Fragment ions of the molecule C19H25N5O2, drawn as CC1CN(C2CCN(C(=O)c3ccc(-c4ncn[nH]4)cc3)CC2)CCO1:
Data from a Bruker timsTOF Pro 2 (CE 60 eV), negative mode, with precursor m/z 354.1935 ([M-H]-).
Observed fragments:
+++ (> 30 %): 253.1096 [C14H13N4O-]; 199.0629 [C10H7N4O-]; 157.0648 [C11H9O-]; 143.0491 [C10H7O-] | ++ (5–30 %): 354.1924 [C19H24N5O2-]; 282.1366 [C15H16N5O-]; 213.0786 [C11H9N4O-]; 212.0697; 211.0619 [C11H7N4O-] | + (≤ 5 %): 185.0847; 115.0421 [C8H5N-]; 115.0305
Ion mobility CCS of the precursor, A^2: 202.7
